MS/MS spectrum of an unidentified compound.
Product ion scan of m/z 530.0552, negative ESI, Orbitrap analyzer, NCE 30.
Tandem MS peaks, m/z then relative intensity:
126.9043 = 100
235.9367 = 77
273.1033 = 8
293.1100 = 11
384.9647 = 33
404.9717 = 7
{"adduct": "[M-H]-", "formula": "C21H21F3IN3O2", "class": "Benzenoids > Benzene and substituted derivatives > Benzoic acids and derivatives", "groups": "amide; alcohol; secondary amine; aniline nitrogen; benzene ring; piperidine; aryl fluoride", "smiles": "N(c1ccc(I)cc1F)c1c(C(=O)N2CC(O)(C3CCCCN3)C2)ccc(F)c1F", "name": "Cobimetinib"}
